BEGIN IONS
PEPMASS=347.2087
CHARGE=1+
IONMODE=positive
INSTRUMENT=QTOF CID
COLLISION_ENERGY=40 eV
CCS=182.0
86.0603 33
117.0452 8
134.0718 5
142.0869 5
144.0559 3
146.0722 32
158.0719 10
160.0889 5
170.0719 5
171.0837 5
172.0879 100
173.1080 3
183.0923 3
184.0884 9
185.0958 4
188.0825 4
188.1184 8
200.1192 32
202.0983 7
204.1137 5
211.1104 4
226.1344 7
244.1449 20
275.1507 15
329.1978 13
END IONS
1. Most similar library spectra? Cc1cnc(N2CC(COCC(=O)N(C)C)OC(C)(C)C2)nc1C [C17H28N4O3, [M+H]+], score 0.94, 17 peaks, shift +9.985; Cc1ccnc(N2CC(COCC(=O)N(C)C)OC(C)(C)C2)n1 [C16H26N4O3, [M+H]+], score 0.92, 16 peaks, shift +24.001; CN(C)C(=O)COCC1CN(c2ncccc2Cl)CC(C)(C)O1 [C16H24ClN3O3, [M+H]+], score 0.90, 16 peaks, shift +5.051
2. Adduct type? [M+H]+
3. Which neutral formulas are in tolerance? C10H28ClFN8O2 (+1.9 ppm), C16H31N2O4P (-2.1 ppm), C18H26N4O3 (+2.7 ppm), C16H28F2N4S (+3.3 ppm); 27 CHNOPSFCl formulas within 10 ppm
4. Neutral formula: C18H26N4O3
5. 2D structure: C1C(COCC(=O)N(C)C)OC(C)(C)CN1c1nccc(C)c1C#N
